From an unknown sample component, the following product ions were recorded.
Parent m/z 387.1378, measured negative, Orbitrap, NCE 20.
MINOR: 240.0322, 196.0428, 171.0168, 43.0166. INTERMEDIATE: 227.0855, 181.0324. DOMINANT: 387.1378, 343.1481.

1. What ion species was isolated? [M-H]-
2. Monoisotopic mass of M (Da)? 388.1457
3. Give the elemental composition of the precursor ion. C20H23N2O4S-
4. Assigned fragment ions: 343.1481 C19H23N2O2S-; 227.0855 C10H15N2O2S-; 181.0324 C9H9O2S-
5. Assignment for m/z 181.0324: C9H9O2S-
6. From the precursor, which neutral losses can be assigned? CO2 (carbon dioxide) to 343.1481
7. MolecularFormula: C20H24N2O4S
8. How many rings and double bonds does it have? 10
9. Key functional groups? carboxylic acid; tertiary amine; sulfonamide; benzene ring
10. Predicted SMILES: C(NS(=O)(=O)c1cc(C(=O)O)cc2c1CCC2)C(c1ccccc1)N(C)C
